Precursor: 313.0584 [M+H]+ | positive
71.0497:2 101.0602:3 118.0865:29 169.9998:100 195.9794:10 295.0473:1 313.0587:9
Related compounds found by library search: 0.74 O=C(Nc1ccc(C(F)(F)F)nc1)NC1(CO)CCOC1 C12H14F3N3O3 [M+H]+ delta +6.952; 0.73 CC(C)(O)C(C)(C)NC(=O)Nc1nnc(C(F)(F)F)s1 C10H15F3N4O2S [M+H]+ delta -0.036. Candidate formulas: C6H12F4N4O4S (-1.3 ppm), C11H9FN4O6 (+1.6 ppm), C9H11F3N4O3S (+2.3 ppm), C7H13F5N4S2 (+3.0 ppm), C14H16O4S2 (+6.8 ppm); 80 CHNOPSFCl formulas within 10 ppm. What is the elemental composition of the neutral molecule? C9H11F3N4O3S. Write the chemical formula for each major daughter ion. 195.9794 C4HF3N3OS+, 118.0865 C5H12NO2+, 101.0602 C5H9O2+. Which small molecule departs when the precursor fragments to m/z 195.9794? C5H11NO2. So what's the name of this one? 3-[3-(hydroxymethyl)oxolan-3-yl]-1-[5-(trifluoromethyl)-1,3,4-thiadiazol-2-yl]urea. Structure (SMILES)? O=C(Nc1nnc(C(F)(F)F)s1)NC1(CO)CCOC1. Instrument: Bruker timsTOF Pro 2. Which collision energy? 20 eV. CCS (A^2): 161.6.
